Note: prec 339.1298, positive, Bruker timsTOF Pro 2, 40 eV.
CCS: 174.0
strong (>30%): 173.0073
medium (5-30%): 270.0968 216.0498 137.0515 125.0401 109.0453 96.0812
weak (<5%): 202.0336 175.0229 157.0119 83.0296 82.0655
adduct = [M+H]+
neutral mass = 338.1213
formula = C15H19FN4O2S
fragments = 270.0968 C13H17FNO2S+; 216.0498 C9H11FNO2S+; 173.0073 C7H6FO2S+; 109.0453 C7H6F+; 96.0812 C6H10N+
smiles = c1c(C)ccc(S(=O)(=O)N2CCCC(Cn3cncn3)C2)c1F
